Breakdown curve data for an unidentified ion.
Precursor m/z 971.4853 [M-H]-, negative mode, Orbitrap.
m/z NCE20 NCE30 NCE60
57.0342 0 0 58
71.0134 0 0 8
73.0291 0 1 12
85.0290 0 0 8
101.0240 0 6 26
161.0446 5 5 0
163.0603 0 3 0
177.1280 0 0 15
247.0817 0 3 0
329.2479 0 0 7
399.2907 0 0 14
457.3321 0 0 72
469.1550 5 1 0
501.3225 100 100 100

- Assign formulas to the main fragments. 501.3225 C30H45O6-; 457.3321 C29H45O4-; 101.0240 C4H5O3-; 73.0291 C3H5O2-; 57.0342 C3H5O-
- Molecular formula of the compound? C48H76O20
- Assigned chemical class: Steroids and steroid derivatives
- What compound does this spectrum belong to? Isochiisanoside
- What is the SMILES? C=C(C)C1CCC2(C(=O)OC3OC(COC4OC(CO)C(OC5OC(C)C(O)C(O)C5O)C(O)C4O)C(O)C(O)C3O)CCC3(C)C(CC(O)C4C5(C)C(CC(=O)O)OC(C)(C)C5CCC43C)C12
- Which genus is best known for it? Eleutherococcus
